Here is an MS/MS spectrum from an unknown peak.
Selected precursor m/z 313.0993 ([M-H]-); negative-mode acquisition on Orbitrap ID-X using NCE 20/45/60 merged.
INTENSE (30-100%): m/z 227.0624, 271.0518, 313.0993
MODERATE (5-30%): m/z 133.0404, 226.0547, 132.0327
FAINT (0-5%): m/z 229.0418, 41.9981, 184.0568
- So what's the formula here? C17H15FN2O3
- SMILES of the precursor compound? CC(C)OC(=O)c1ccc2c(c1)[nH]c(=O)n2-c1ccc(F)cc1
